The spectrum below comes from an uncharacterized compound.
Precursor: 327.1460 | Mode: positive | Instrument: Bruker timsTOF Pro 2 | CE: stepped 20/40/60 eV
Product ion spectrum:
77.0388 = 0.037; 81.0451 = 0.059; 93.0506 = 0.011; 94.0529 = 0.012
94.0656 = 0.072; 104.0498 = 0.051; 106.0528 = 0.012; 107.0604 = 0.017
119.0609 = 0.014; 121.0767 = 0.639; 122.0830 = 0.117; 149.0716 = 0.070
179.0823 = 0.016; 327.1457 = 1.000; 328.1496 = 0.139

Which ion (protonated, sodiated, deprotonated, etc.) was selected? [M+H]+. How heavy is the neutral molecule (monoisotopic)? 326.1379. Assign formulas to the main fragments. 149.0716 C8H9N2O+, 121.0767 C7H9N2+, 104.0498 C7H6N+, 94.0656 C6H8N+, 81.0451 C4H5N2+. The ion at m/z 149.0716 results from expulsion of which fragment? C9H10N2O2. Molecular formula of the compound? C17H18N4O3. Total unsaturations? 11. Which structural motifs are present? methoxy, benzene ring, imidazole. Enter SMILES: n12cncc1CC(c1nc(-c3ccc(OC)cc3OC)no1)CC2.
